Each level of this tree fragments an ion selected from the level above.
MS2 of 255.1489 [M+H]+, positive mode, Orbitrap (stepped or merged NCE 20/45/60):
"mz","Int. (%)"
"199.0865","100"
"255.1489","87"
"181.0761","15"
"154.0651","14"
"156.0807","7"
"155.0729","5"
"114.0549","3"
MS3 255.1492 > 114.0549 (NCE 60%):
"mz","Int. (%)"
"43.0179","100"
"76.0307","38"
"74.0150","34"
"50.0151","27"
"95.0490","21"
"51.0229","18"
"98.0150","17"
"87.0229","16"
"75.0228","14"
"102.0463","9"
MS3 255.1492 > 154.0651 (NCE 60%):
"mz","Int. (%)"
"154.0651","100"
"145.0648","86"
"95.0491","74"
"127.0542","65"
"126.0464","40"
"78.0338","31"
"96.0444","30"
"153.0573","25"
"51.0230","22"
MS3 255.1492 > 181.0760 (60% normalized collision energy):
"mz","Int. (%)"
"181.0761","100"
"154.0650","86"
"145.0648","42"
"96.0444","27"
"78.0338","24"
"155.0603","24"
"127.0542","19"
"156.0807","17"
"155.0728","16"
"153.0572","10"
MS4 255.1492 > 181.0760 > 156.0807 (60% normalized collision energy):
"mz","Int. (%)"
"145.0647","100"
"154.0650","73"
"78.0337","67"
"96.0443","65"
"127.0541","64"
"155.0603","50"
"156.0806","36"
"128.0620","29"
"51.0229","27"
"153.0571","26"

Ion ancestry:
C16H19N2O+ -(C5H11NO)-> C11H8N+
C16H19N2O+ -(C4H10O)-> C12H9N2+
What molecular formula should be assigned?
C16H18N2O
What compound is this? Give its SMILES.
CC(C)(C)NC(=O)c1cccc(-c2ccncc2)c1
